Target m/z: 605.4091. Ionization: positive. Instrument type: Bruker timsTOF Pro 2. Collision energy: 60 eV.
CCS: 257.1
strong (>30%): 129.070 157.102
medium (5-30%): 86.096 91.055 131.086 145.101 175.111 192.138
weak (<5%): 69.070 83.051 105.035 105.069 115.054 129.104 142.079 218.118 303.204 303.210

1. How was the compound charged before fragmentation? [2M+H]+
2. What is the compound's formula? C18H26N2O2
3. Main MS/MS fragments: 157.102 C12H13+, 129.070 C10H9+, 91.055 C7H7+
4. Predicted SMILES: O=C(NCC1CCC1)NCC1(c2ccccc2)CCOCC1
